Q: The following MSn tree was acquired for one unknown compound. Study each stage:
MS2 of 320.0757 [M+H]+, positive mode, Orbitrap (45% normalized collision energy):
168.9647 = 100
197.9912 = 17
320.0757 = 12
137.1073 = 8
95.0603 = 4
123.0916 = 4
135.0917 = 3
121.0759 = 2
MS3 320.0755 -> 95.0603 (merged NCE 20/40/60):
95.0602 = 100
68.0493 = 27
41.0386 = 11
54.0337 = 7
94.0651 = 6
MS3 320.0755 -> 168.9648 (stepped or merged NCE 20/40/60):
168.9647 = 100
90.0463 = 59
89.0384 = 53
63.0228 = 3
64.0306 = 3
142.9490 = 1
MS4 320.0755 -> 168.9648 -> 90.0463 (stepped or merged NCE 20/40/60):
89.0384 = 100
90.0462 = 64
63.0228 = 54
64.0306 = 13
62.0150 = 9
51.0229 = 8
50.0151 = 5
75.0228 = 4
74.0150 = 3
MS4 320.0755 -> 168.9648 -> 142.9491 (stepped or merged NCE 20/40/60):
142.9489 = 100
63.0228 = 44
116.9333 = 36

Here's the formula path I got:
C15H19BrN3+ -(C10H12BrN)-> C5H7N2+
C15H19BrN3+ -(C8H13N3)-> C7H6Br+ -(Br)-> C7H6+
C15H19BrN3+ -(C8H13N3)-> C7H6Br+ -(C2H2)-> C5H4Br+
Neutral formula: C15H18BrN3
Q: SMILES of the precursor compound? Cc1cnn(CC2CN(Cc3cccc(Br)c3)C2)c1
